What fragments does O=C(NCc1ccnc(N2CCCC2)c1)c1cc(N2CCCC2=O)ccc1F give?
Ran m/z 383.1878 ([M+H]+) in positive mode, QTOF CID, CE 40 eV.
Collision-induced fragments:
mass_to_charge 133.076 | rel 6 | label C8H9N2+; mass_to_charge 161.108 | rel 19 | label C10H13N2+; mass_to_charge 176.119 | rel 4 | label C10H14N3+; mass_to_charge 177.126 | rel 6; mass_to_charge 178.067 | rel 5 | label C10H9FNO+; mass_to_charge 206.062 | rel 70 | label C11H9FNO2+; mass_to_charge 341.141 | rel 8 | label C18H18FN4O2+; mass_to_charge 381.172 | rel 8; mass_to_charge 383.188 | rel 100 | label C21H24FN4O2+
CCS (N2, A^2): 192.5
